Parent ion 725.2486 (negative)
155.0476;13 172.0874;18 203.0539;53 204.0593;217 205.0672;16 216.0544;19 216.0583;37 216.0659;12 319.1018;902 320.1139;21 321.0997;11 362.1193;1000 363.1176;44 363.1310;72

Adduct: [2M-H]-
Formula: C18H17N7S
Fragments: 362.1193 C18H16N7S-, 204.0593 C10H10N3S-
Smiles: CCc1ccc(-c2nc(SCc3nnnn3-c3ccccc3)n[nH]2)cc1
Name: 5-({[5-(4-ethylphenyl)-1H-1,2,4-triazol-3-yl]sulfanyl}methyl)-1-phenyl-1H-1,2,3,4-tetrazole
Instrument: Bruker timsTOF Pro 2
Collision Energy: 20/40/60 eV combined
Ccs: 266.4
